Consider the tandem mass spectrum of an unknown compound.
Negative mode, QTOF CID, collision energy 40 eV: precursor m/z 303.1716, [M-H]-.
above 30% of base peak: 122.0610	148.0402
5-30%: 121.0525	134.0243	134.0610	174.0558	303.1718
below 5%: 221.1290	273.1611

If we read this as [M-H]-, the neutral should be 303.1716 + 1.0073 = 304.1789 Da.
Neutral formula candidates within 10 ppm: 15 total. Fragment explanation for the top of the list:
C17H24N2O3 +0.6 ppm, 91%
C10H24N8OS -1.7 ppm, 69%
C12H25ClN6O +3.4 ppm, 83%
C11H25N6O2P +4.0 ppm, 73%
C10H21FN8O2 +5.7 ppm, 73%
On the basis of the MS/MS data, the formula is C17H24N2O3 (+0.6 ppm; 7 rings and double bonds).
With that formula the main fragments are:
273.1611 C16H21N2O2-, loss of formaldehyde (CH2O)
174.0558 C10H8NO2-, loss of C7H15NO
148.0402 C8H6NO2-, loss of C9H17NO
134.0610 C8H8NO-, loss of C9H15NO2
134.0243 C7H4NO2-, loss of C10H19NO
122.0610 C7H8NO-, loss of C10H15NO2
121.0525 C7H7NO-, loss of C10H16NO2
The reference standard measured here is 4-cyclopentyl-N-(3-hydroxy-4-methylphenyl)morpholine-3-carboxamide, C17H24N2O3, Cc1ccc(NC(=O)C2COCCN2C2CCCC2)cc1O.
